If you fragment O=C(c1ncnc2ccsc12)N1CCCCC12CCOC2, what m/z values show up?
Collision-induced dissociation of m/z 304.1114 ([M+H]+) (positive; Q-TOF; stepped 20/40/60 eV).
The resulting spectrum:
m/z 304.112: 100
m/z 286.102: 12
m/z 274.102: 4
m/z 192.024: 14
m/z 180.024: 12
m/z 162.997: 3
m/z 137.018: 9
m/z 135.002: 61
m/z 125.099: 6
m/z 124.113: 6
m/z 107.991: 4
m/z 107.086: 11
m/z 105.071: 3
m/z 95.086: 4
m/z 91.055: 8
m/z 81.071: 8
m/z 79.055: 9
m/z 77.039: 3
